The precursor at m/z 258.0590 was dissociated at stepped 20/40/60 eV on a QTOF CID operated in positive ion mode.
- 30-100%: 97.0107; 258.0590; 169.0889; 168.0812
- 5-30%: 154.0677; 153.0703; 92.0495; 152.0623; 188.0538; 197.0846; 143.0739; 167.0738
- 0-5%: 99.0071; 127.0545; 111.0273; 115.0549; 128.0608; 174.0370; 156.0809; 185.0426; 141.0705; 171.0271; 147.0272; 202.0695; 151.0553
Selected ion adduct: [M+H-CH3OH]+. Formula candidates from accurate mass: C8H21ClN3O2PS (-0.4 ppm), C13H9F2N5O (+1.5 ppm), C15H15NO3S (+2.3 ppm), C13H12FN5S (-6.2 ppm), C7H11F4N5O3 (-6.4 ppm); 35 CHNOPSFCl formulas within 10 ppm. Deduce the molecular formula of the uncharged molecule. C15H15NO3S. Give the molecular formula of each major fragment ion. 111.0273 C6H7S+, 97.0107 C5H5S+, 92.0495 C6H6N+. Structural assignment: COC(=O)c1cccc(NC(=O)CCc2cccs2)c1. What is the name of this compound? methyl 3-[3-(thiophen-2-yl)propanamido]benzoate.
